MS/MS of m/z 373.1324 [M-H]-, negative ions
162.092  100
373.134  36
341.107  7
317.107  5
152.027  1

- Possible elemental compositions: C20H23ClN2O3 (-0.1 ppm), C11H25ClFN6O3P (-0.4 ppm), C18H28ClO4P (-4.5 ppm), C15H29ClFO5P (-7.6 ppm); 105 CHNOPSFCl formulas within 10 ppm
- Which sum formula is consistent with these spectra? C20H23ClN2O3
- Assign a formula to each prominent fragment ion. 341.107 C19H18ClN2O2-, 317.107 C17H18ClN2O2-, 162.092 C10H12NO-
- Structure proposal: CCC(=O)NC(C(=O)NCC(OC)c1ccc(Cl)cc1)c1ccccc1
- Name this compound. N-({[2-(4-chlorophenyl)-2-methoxyethyl]carbamoyl}(phenyl)methyl)propanamide
- Which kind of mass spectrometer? Bruker timsTOF Pro 2
- CE: 20 eV
- CCS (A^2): 195.1
